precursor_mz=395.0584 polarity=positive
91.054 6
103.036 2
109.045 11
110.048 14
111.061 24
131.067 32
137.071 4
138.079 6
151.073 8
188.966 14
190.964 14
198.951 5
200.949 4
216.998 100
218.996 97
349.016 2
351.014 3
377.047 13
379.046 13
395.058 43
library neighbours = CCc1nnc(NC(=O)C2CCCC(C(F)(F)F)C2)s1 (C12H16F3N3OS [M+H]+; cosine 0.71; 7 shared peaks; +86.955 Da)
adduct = [M+H]+
formula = C15H18BrF3N2O2
smiles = CCn1cc(Br)c(=O)c(NC(=O)C2CCCCC2C(F)(F)F)c1
name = rac-(1R,2R)-N-(5-bromo-1-ethyl-4-oxo-1,4-dihydropyridin-3-yl)-2-(trifluoromethyl)cyclohexane-1-carboxamide
instrument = Bruker timsTOF Pro 2
collision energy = 20/40/60 eV combined
ccs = 179.6
